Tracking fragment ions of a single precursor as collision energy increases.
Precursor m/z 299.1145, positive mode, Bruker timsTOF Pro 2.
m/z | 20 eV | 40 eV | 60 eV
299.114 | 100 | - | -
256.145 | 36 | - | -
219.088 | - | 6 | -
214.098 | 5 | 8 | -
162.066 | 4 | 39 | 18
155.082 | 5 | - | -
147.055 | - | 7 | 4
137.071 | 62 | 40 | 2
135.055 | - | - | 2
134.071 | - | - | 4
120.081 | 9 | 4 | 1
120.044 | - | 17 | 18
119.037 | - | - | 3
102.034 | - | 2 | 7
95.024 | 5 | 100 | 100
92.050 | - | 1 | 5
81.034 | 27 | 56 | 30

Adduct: [M+H]+
Formula: C15H14N4O3
Smiles: O=C(COc1ccccc1-c1nnc[nH]1)NCc1ccco1
